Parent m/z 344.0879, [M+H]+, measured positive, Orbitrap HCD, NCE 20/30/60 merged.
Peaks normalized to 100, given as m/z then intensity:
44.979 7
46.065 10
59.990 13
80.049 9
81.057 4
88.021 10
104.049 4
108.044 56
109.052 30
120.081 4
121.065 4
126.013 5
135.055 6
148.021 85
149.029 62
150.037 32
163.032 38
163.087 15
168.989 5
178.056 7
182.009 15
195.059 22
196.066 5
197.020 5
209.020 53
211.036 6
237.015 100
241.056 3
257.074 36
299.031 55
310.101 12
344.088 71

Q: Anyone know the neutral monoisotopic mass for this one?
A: 343.0813
Q: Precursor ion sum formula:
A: C17H18N3OS2+
Q: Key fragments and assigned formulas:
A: 299.031 C15H11N2OS2+; 163.032 C8H7N2S+; 149.029 C8H7NS+; 148.021 C8H6NS+; 108.044 C6H6NO+
Q: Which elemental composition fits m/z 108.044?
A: C6H6NO+
Q: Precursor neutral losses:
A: C2H7N (dimethylamine or ethylamine) to 299.031
Q: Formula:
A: C17H17N3OS2
Q: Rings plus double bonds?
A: 11
Q: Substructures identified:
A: aniline nitrogen; benzene ring; thiazole
Q: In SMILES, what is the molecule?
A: CCNC(=S)Nc1ccc(OCc2nc3ccccc3s2)cc1
